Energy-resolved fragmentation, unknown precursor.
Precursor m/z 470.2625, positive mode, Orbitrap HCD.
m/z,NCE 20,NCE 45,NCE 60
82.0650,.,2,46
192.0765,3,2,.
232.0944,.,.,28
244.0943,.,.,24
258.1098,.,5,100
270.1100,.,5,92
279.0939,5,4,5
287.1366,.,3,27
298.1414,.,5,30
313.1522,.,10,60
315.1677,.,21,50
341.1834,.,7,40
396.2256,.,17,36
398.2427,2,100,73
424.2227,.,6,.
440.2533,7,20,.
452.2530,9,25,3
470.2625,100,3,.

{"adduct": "[M+H]+", "fragments": "452.2530 C22H30N9O2+; 440.2533 C21H30N9O2+; 398.2427 C19H28N9O+; 396.2256 C19H26N9O+; 341.1834 C16H21N8O+; 315.1677 C14H19N8O+; 313.1522 C14H17N8O+; 298.1414 C14H16N7O+", "formula": "C22H31N9O3", "class": "Piperidines / N-acylpiperidines", "smiles": "CCn1nc(C2CCN(C(=O)CCO)CC2)nc1-c1cnc(N)c(-c2nnc(C(C)(C)C)o2)n1"}
